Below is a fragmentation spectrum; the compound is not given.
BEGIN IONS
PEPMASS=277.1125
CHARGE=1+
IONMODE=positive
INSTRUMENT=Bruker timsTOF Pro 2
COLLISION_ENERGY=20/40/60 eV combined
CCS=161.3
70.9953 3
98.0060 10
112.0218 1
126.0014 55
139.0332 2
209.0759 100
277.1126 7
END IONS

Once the [M+H]+ adduct is accounted for, M = 277.1125 - 1.0073 = 276.1052 Da.
Candidates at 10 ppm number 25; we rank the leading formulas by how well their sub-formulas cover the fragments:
C8H19F2N2O4P +0.6 ppm, 100%
C10H17FN4O2S -1.5 ppm, 100%
C13H16N4OS +2.7 ppm, 100%
C11H21N2O2PS -3.3 ppm, 100%
Tied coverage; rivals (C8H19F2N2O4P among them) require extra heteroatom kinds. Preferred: C13H16N4OS, +2.7 ppm, RDBE 8.
Fragment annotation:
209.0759 C10H13N2OS+, loss of C3H4N2
126.0014 C5H4NOS+, loss of C8H13N3
98.0060 C4H4NS+, loss of C9H13N3O
Suggested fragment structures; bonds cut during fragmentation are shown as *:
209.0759 *CC1CCCN1C(=O)c1scnc1C
126.0014 *C(=O)c1scnc1C
98.0060 *c1scnc1C
Formula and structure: C13H16N4OS; Cc1ncsc1C(=O)N1CCCC1Cn1cccn1
